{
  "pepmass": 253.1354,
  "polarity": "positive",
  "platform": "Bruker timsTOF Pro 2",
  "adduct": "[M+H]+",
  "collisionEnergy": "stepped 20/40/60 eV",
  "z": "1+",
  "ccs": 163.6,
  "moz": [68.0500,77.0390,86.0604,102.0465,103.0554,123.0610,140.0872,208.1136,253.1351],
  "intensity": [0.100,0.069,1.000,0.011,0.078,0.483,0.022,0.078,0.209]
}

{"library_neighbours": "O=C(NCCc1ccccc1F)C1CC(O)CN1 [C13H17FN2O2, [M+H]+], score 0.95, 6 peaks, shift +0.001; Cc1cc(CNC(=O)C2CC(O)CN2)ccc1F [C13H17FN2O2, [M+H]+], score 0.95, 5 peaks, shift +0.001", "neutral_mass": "252.1274", "formula": "C13H17FN2O2", "precursor_ion": "C13H18FN2O2+", "fragments": "123.0610 C8H8F+, 86.0604 C4H8NO+, 68.0500 C4H6N+", "diagnostic_ions": "77.0390 = phenyl", "smiles": "Cc1ccc(CNC(=O)C2CC(O)CN2)cc1F"}
